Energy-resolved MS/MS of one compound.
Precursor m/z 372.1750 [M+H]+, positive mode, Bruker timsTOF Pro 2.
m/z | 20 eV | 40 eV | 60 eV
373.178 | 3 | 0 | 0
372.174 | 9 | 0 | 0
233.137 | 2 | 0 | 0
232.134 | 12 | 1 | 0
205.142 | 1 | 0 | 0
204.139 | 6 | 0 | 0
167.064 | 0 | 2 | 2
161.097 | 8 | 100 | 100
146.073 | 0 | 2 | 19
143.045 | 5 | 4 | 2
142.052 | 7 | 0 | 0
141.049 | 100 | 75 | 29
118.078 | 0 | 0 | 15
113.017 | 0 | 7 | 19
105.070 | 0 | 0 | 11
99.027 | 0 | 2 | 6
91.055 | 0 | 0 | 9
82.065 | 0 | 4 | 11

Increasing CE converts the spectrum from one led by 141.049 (C6H9N2S+) to one led by 161.097 (C11H13O+).
1. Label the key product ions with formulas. 232.134 C14H18NO2+, 161.097 C11H13O+, 141.049 C6H9N2S+, 118.078 C9H10+, 113.017 C4H5N2S+
2. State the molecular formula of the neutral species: C20H25N3O2S
3. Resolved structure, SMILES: CC(NC(=O)c1ccc(C(C)(C)C)cc1)C(=O)Nc1nc(C2CC2)cs1
